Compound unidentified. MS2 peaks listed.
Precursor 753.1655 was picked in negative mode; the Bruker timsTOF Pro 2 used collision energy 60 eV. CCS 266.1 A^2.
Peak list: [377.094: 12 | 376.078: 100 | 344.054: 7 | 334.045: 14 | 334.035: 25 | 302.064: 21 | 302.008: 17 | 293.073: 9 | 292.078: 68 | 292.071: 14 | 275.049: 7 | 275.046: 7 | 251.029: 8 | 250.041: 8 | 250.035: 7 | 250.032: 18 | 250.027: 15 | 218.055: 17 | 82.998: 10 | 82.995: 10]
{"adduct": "[2M-H]-", "formula": "C17H19N3O3S2", "smiles": "CCCSc1nc2c(c(=O)[nH]1)C(c1cccs1)C(C(=O)OC)=C(C)N2"}
